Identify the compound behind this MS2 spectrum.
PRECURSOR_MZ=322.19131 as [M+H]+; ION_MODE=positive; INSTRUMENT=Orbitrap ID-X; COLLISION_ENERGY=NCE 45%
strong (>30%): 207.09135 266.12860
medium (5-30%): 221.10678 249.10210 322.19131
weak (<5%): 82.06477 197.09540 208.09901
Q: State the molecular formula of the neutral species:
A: C20H23N3O
Q: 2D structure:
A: CC(C)(C)NC(=O)CCc1ccc2nc(-c3ccccc3)[nH]c2c1
